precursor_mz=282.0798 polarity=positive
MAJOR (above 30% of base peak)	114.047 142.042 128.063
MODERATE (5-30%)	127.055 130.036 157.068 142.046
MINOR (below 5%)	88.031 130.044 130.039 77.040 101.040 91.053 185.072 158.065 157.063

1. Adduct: [M+H]+
2. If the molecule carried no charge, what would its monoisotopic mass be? 281.0722
3. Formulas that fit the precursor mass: C13H15NO4S (+1.2 ppm), C14H11N5S (-3.5 ppm), C11H18ClFNO2P (-8.0 ppm), C10H17Cl2N3O2 (+9.8 ppm); 31 CHNOPSFCl formulas within 10 ppm
4. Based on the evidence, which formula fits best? C13H15NO4S
5. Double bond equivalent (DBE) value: 7
6. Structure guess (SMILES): COc1ccc2cc(S(=O)(=O)NCCO)ccc2c1
7. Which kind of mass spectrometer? Bruker timsTOF Pro 2
8. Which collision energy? 60 eV
9. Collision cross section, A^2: 163.0
